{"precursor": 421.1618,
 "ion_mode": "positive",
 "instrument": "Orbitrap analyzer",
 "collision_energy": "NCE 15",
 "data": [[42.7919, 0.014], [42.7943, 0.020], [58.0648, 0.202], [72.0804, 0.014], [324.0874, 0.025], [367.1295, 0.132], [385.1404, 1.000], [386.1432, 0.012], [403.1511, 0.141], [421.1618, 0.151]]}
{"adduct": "[M+H]+", "formula": "C21H28N2O3S2", "smiles": "CN1CCC(O)(c2ccsc2C(=O)c2sccc2C2(O)CCN(C)CC2)CC1"}
